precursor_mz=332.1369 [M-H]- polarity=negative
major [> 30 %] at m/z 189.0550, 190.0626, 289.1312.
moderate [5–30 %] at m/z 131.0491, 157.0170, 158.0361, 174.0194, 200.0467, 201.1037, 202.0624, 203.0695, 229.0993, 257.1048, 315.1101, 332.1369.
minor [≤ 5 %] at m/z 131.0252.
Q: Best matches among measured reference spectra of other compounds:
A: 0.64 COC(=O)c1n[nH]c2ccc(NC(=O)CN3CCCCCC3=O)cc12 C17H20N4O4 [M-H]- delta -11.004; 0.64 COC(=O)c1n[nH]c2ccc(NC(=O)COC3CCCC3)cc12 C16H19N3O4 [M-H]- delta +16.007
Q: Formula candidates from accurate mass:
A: C15H19N5O4 (+1.4 ppm), C8H24FN7O2S2 (+7.5 ppm), C15H20ClN7 (-8.1 ppm); 43 CHNOPSFCl formulas within 10 ppm
Q: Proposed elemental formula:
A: C15H19N5O4
Q: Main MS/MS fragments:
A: 289.1312 C14H17N4O3-, 257.1048 C13H13N4O2-, 229.0993 C13H13N2O2-, 200.0467 C10H6N3O2-, 190.0626 C9H8N3O2-
Q: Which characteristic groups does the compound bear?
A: ester, amide, methoxy, urea, benzene ring, pyrazole
Q: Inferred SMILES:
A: CCCC(NC(N)=O)C(=O)Nc1ccc2[nH]nc(C(=O)OC)c2c1
Q: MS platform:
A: Bruker timsTOF Pro 2
Q: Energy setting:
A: 40 eV
Q: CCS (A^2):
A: 178.4
